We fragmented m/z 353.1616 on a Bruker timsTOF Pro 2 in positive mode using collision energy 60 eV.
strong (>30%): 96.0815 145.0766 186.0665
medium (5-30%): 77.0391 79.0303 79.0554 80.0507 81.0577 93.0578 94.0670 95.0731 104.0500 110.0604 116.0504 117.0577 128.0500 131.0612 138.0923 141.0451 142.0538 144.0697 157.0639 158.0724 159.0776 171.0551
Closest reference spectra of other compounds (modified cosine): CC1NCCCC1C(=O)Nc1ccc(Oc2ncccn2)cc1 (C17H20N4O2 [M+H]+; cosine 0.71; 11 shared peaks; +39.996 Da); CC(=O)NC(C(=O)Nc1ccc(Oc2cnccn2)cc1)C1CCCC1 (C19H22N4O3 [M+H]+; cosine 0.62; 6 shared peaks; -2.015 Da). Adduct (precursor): [M+H]+. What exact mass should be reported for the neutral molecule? 352.1535. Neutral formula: C19H20N4O3. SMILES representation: C(=O)(Nc1ccc(Oc2ncccn2)cc1)C(CC)c1c(C)noc1C.
